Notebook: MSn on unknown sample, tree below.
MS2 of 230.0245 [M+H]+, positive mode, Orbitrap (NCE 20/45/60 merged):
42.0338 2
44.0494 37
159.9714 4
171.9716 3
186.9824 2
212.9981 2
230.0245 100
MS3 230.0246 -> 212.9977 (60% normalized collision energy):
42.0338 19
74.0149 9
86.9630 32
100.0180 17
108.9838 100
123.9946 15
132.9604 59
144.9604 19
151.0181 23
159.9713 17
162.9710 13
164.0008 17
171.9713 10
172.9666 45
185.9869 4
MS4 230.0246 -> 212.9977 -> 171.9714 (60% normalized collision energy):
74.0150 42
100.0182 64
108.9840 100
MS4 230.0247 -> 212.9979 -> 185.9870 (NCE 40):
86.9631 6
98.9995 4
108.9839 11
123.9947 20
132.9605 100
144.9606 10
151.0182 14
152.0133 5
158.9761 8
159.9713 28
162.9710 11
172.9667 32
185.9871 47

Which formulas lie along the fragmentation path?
C9H10Cl2N3+ -(H3N)-> C9H7Cl2N2+ -(C2H3N)-> C7H4Cl2N+
C9H10Cl2N3+ -(H3N)-> C9H7Cl2N2+ -(CHN)-> C8H6Cl2N+
{"formula": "C9H9Cl2N3", "class": "Halobenzenes", "smiles": "Clc1cccc(Cl)c1NC1=NCCN1", "name": "clonidine"}
